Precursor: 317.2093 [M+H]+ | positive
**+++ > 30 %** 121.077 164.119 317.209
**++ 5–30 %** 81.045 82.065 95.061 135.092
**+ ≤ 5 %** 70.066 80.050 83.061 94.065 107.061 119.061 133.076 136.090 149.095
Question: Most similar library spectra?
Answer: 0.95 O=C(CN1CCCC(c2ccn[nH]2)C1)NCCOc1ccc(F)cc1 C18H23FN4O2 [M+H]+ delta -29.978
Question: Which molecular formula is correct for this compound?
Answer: C16H24N6O
Question: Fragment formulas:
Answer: 164.119 C9H14N3+, 135.092 C8H11N2+, 121.077 C7H9N2+, 95.061 C5H7N2+, 94.065 C6H8N+, 82.065 C5H8N+, 81.045 C4H5N2+
Question: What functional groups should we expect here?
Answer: amide; tertiary amine; piperidine; pyrazole
Question: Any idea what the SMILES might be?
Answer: Cc1nn(C)c(C)c1NC(=O)CN1CCCC(c2ccn[nH]2)C1
Question: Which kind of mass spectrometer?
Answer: Bruker timsTOF Pro 2
Question: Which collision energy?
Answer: 20/40/60 eV combined
Question: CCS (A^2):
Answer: 179.3
